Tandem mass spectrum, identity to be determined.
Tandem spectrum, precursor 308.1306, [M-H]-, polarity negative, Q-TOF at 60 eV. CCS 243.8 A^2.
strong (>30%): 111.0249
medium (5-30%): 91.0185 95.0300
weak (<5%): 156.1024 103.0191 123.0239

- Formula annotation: C16H20FNO4
- Which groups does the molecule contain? carboxylic acid, amide, benzene ring, piperidine, aryl fluoride
- Can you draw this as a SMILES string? c1(OCC(=O)N2CCCC(CCC(=O)O)C2)ccc(F)cc1
